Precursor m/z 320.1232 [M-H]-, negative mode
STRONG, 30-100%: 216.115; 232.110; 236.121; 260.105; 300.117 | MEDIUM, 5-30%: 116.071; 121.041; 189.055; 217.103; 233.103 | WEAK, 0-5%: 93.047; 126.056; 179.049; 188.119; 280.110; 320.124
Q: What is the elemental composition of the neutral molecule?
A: C13H18F3N3O3
Q: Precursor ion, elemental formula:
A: C13H17F3N3O3-
Q: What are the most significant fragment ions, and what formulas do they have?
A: 300.117 C13H16F2N3O3-, 260.105 C13H14N3O3-, 236.121 C12H15FN3O-, 232.110 C12H14N3O2-, 216.115 C12H14N3O-
Q: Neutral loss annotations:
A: FH (hydrogen fluoride) to 300.117
Q: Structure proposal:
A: CCCC(NC(=O)CC(c1nccn1C)C(F)(F)F)C(=O)O
Q: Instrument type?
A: Bruker timsTOF Pro 2
Q: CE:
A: 20 eV
Q: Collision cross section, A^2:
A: 170.2
